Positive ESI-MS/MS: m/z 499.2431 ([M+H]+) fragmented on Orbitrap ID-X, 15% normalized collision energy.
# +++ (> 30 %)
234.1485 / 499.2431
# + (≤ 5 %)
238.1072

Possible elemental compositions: C28H33ClF2N4 (-0.7 ppm), C27H34N2O7 (-1.6 ppm), C15H32ClF5N10O (-2.2 ppm), C23H30N8O5 (+3.8 ppm), C15H37F2N6O8P (-4.1 ppm); 123 CHNOPSFCl formulas within 5 ppm. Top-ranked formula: C27H34N2O7. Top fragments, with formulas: 238.1072 C12H16NO4+; 234.1485 C14H20NO2+. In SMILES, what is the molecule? CCOC(=O)C(CCc1ccccc1)NC(C)C(=O)N1Cc2cc(OC)c(OC)cc2CC1C(=O)O. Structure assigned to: Moexipril.
